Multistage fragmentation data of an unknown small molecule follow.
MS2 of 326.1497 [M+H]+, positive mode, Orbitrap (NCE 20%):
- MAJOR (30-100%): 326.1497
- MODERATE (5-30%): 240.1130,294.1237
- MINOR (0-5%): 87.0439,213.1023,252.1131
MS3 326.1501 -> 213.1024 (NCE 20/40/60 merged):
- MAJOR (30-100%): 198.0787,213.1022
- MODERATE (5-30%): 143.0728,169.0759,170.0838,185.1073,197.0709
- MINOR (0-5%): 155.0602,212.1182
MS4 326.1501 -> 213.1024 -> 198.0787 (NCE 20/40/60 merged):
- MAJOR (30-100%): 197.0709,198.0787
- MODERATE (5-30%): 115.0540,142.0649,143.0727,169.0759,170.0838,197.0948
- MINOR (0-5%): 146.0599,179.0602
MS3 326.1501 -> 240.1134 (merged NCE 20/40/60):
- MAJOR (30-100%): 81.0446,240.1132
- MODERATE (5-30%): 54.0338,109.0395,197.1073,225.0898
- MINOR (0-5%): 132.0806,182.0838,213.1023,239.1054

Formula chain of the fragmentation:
C18H20N3O3+ -(C4H6O2)-> C14H14N3O+
formula	C18H19N3O3
smiles	COC(=O)CCn1ccn2nc(-c3ccc(C)c(C)c3)cc2c1=O
